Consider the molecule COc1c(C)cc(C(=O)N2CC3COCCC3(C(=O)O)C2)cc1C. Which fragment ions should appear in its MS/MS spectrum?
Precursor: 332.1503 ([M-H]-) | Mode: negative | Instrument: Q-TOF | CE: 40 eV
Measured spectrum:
BIG PEAKS (30-100%) | 176.072 [C10H10NO2-] 178.087 [C10H12NO2-]
MID-SIZE PEAKS (5-30%) | 120.059 [C8H8O-] 148.053 [C9H8O2-] 228.102 [C14H14NO2-] 243.125 258.150 [C16H20NO2-] 288.160 [C17H22NO3-]
